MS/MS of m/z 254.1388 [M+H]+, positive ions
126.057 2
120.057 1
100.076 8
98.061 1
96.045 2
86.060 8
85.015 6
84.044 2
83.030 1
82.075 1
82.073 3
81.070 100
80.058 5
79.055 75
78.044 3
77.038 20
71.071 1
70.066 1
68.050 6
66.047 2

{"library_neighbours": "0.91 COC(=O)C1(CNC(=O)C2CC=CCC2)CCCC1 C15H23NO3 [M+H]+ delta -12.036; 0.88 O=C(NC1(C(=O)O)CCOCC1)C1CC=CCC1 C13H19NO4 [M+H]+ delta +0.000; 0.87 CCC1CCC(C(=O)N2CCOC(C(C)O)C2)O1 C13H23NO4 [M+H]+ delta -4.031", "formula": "C13H19NO4", "smiles": "C1(C(=O)N2CCC(OC)(C(=O)O)C2)CC2CC2C1", "instrument": "Bruker timsTOF Pro 2", "collision_energy": "60 eV", "ccs": "155.6"}
